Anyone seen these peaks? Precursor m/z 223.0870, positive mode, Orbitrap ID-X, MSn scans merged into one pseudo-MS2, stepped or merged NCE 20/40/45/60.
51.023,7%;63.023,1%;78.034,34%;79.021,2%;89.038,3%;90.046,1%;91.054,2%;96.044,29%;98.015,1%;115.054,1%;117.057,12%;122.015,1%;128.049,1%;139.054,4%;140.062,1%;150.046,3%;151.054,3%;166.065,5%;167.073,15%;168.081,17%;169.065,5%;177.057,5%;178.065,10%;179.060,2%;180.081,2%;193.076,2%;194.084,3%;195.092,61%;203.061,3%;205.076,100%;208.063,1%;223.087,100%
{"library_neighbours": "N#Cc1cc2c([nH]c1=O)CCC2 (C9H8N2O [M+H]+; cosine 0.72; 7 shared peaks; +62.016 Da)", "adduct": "[M+H]+", "neutral_mass": "222.0793", "formula": "C14H10N2O", "precursor_ion": "C14H11N2O+", "class": "Indolines", "smiles": "O=C1Nc2ccccc2C1=Cc1ccccn1"}
